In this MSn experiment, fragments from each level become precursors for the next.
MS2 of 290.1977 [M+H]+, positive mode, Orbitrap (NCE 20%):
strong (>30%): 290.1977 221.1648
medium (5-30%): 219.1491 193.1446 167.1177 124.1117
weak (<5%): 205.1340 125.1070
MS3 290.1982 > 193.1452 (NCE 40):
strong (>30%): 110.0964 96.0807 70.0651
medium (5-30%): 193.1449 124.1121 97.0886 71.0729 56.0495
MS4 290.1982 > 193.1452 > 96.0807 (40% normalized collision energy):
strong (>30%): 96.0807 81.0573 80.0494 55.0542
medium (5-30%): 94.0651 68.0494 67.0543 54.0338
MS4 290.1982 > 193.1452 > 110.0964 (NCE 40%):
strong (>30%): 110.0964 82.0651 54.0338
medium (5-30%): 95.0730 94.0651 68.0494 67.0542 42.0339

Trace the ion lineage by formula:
C15H24N5O+ -(C5H7NO)-> C10H17N4+ -(C4H7N3)-> C6H10N+
C15H24N5O+ -(C5H7NO)-> C10H17N4+ -(C3H5N3)-> C7H12N+
- Composition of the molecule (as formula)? C15H23N5O
- In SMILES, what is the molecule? O=C1C(N2CCCC(Cn3ccnn3)C2)CCN1C1CC1
